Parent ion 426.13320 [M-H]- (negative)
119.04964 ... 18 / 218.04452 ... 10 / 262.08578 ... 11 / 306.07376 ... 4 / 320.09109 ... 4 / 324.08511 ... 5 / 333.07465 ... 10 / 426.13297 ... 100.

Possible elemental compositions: C12H23F5N5O4P (-0.7 ppm), C24H23F2NO2S (-3.0 ppm), C15H30F4NO2PS2 (+3.1 ppm), C18H31ClFNO3S2 (-3.1 ppm), C26H21NO5 (-3.5 ppm); 94 CHNOPSFCl formulas within 5 ppm. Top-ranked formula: C26H21NO5. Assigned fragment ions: 333.07465 C20H13O5-, 320.09109 C19H14NO4-, 262.08578 C17H12NO2-, 119.04964 C8H7O-. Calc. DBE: 17. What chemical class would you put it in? Diarylheptanoids / Linear diarylheptanoids. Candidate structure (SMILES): O=C(C=Cc1ccc(O)cc1)C(C(=O)C=Cc1ccc(O)cc1)C(=O)Nc1ccccc1. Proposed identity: CMC2.24. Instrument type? Orbitrap ID-X. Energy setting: NCE 20%.
